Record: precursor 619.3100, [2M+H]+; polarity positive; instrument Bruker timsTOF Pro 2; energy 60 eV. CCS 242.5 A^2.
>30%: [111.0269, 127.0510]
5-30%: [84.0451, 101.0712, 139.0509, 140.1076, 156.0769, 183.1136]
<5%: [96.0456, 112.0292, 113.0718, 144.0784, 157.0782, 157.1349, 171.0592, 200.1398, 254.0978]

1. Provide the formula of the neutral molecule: C15H23N3O2S
2. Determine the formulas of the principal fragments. 156.0769 C6H10N3O2+; 127.0510 C5H7N2O2+; 111.0269 C6H7S+
3. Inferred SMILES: Cc1ccc(CNC(=O)NC2CC(=O)N(C(C)(C)C)C2)s1
